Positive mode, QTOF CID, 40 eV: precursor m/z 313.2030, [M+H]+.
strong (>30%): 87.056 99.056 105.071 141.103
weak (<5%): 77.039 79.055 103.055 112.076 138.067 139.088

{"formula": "C18H24N4O", "smiles": "CC(c1ccccc1)N(CC1CC1)C(=O)NCCn1ccnc1"}
